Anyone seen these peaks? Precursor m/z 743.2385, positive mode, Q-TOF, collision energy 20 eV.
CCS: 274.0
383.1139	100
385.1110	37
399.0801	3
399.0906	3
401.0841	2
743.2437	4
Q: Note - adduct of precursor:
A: [2M+Na]+
Q: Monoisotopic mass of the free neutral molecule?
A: 360.1241
Q: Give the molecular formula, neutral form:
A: C19H21ClN2O3
Q: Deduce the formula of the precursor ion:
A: C38H42Cl2N4NaO6+
